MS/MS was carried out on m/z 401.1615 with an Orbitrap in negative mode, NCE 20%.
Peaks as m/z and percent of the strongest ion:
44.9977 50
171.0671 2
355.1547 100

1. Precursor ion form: [M+HCOO]-
2. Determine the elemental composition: C22H20N4O
3. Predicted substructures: aniline nitrogen; benzene ring; pyrimidine
4. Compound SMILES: c1ccc(Oc2ccc(CCNc3ncnc4ccc(N)cc34)cc2)cc1
